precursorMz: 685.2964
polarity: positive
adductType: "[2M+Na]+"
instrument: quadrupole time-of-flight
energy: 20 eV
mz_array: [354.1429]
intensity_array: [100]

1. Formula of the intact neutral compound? C17H21N3O4
2. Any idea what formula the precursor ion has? C34H42N6NaO8+
